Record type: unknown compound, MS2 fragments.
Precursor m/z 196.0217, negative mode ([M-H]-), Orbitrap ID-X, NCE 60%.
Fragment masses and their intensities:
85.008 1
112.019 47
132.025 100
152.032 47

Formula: C9H5F2NO2
Groups: carboxylic acid, benzene ring, indole, aryl fluoride
Smiles: O=C(O)c1cc2c(F)ccc(F)c2[nH]1
